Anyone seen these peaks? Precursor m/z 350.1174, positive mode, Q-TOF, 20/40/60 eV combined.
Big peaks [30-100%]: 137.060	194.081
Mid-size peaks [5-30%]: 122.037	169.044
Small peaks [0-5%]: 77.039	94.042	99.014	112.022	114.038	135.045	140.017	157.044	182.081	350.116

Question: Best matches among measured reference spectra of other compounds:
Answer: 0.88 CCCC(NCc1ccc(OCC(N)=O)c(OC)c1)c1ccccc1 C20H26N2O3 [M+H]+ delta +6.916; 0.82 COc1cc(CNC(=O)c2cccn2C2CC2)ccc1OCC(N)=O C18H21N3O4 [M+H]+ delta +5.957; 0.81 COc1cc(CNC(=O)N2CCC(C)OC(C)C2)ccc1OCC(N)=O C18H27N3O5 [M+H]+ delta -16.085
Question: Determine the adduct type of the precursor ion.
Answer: [M+H]+
Question: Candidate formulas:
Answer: C16H19N3O4S (+1.4 ppm), C11H17ClF5N5 (+2.5 ppm), C13H17F2N3O6 (+4.5 ppm), C16H22ClF2NOS (+6.5 ppm), C22H14F3N (+6.6 ppm); 84 CHNOPSFCl formulas within 10 ppm
Question: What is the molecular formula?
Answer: C16H19N3O4S
Question: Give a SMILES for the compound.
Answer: CCc1ncc(C(=O)NCc2ccc(OCC(N)=O)c(OC)c2)s1
